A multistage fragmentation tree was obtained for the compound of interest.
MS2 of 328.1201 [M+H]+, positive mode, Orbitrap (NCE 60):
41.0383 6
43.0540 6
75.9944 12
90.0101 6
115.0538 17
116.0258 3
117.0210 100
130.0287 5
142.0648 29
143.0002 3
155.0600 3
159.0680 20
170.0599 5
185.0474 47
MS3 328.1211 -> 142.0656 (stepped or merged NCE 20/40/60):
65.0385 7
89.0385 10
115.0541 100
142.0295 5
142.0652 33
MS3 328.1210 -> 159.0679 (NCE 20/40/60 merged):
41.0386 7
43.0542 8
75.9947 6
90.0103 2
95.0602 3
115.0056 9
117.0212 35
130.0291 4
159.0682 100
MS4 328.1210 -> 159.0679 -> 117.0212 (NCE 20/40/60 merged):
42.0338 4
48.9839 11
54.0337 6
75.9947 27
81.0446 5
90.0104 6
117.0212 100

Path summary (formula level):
C18H19ClN3O+ -(C8H11ClN2O)-> C10H8N+
C18H19ClN3O+ -(C11H7NO)-> C7H12ClN2+ -(C3H6)-> C4H6ClN2+
What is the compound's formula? C18H18ClN3O
Structure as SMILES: CCCc1nn(C)c(C(=O)Nc2cccc3ccccc23)c1Cl
